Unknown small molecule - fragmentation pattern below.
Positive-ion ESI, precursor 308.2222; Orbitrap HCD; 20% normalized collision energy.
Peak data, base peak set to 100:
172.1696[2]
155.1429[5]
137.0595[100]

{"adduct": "[M+H]+", "neutral_mass": "307.2147", "precursor_ion": "C18H30NO3+", "fragments": "155.1429 C10H19O+, 137.0595 C8H9O2+", "formula": "C18H29NO3", "rdbe": "5", "class": "Benzenoids / Phenols", "groups": "amide; phenol; methoxy; benzene ring; long alkyl chain", "name": "n-vanillyldecanamide", "smiles": "CCCCCCCCCC(=O)NCc1ccc(O)c(OC)c1", "reported_from": "Capsicum annuum"}
